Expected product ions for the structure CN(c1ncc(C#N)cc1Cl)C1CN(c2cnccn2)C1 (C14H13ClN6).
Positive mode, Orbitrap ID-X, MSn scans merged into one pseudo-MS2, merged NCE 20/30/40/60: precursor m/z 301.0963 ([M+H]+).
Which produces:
52.0181 (20, C3H2N+), 53.0385 (6, C4H5+), 79.0289 (10, C4H3N2+), 80.0493 (10), 96.0554 (13, C4H6N3+), 97.0395 (6), 107.0602 (24, C6H7N2+), 133.0633 (5, C7H7N3+), 134.0711 (100, C7H8N3+), 135.0551 (5), 135.0789 (16, C7H9N3+), 190.0165 (8, C9H5ClN3+), 191.0244 (8, C9H6ClN3+), 192.0321 (23, C9H7ClN3+), 206.0479 (39, C10H9ClN3+), 301.0969 (44, C14H14ClN6+)
